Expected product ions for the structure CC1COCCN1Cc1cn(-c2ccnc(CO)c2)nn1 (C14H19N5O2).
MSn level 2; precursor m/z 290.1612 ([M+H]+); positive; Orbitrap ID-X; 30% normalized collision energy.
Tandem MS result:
# +++ over 30%
114.091 [C6H12NO+]
# ++ 5 to 30%
161.071,131.060,138.091,116.049,262.155,80.049 [C5H6N+]
# + up to 5%
134.060,204.113,136.076,133.076,143.060,102.091 [C5H12NO+],167.082,125.071,186.102
